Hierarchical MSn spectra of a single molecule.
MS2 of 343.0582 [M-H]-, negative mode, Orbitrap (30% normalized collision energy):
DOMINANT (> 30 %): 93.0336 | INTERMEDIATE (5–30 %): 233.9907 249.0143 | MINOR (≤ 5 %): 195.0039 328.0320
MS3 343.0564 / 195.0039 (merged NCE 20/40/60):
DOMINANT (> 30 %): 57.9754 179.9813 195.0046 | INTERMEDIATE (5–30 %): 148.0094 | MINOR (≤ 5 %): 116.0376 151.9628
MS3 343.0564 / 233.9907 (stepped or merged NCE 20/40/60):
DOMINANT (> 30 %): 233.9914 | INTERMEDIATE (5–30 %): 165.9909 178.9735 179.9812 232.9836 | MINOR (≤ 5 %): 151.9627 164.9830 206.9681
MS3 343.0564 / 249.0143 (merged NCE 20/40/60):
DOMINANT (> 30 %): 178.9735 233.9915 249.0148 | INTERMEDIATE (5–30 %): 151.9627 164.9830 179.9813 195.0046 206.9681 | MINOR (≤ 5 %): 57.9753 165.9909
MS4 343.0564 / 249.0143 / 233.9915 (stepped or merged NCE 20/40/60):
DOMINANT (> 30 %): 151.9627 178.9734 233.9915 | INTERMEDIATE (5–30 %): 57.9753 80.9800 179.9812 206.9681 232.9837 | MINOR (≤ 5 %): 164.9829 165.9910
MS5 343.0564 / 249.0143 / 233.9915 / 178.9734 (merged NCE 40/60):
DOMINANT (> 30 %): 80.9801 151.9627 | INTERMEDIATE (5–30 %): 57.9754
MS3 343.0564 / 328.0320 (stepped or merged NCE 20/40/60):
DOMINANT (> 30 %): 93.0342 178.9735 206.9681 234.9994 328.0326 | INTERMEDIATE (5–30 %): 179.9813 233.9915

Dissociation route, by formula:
C17H15N2O2S2-, minus CH3 gives C16H12N2O2S2-
Deduce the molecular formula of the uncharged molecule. C17H16N2O2S2
Structural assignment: CSc1ccc2nc(NC(=O)CCOc3ccccc3)sc2c1
